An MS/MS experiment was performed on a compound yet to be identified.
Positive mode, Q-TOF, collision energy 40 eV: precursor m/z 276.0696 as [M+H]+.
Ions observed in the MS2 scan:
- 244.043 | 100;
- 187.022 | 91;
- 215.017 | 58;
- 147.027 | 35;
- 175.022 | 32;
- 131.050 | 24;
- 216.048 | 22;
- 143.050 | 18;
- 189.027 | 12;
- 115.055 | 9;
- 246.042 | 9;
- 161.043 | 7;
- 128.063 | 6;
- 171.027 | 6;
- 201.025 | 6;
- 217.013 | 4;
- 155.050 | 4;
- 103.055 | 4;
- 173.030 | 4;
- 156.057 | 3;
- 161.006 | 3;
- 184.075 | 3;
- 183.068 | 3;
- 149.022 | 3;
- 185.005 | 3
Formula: C14H13NO3S
Smiles: O1Cc2cc(C(=O)N(C)OC)sc2-c2ccccc21
Name: N-methoxy-N-methyl-4H-thieno[3,2-c]chromene-2-carboxamide
